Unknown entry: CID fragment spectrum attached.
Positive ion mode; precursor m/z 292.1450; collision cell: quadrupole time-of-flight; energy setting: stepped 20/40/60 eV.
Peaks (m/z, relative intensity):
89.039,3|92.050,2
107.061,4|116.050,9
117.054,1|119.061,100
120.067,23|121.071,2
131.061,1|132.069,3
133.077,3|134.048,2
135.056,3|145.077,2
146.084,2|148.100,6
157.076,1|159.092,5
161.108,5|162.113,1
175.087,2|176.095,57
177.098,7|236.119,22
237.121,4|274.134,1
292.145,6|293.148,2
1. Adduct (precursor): [M+H]+
2. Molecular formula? C18H17N3O
3. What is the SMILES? c1cc(C#N)cc(CN2CC(C)C(=O)Nc3ccccc32)c1
